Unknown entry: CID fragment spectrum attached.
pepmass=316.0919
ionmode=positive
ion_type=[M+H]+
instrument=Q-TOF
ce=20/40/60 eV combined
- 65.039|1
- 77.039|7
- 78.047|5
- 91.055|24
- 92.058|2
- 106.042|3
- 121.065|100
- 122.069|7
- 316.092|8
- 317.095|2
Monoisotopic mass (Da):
315.0842
Give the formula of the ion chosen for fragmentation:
C16H15FN3OS+
For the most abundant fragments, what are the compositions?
121.065 C8H9O+, 91.055 C7H7+
What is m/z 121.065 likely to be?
C8H9O+
Do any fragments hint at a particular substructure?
91.055 = benzyl/tropylium
Elemental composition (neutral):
C16H14FN3OS
Count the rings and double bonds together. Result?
11
Can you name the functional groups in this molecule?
methoxy, thioether, benzene ring, aryl fluoride
Structure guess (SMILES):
COc1cccc(CSc2nnc(-c3ccccc3F)[nH]2)c1
